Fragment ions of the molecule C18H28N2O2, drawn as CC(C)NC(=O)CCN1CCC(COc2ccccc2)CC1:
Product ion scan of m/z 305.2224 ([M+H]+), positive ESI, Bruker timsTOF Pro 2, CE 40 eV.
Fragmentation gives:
#mz | norm. int. | assignment
82.066 | 54 | C5H8N+
83.074 | 36 | C5H9N+
95.074 | 38 | C6H9N+
96.081 | 55 | C6H10N+
107.050 | 25 | C7H7O+
108.082 | 26 | C7H10N+
110.097 | 464 | C7H12N+
161.097 | 67 | C11H13O+
204.139 | 999 | C13H18NO+
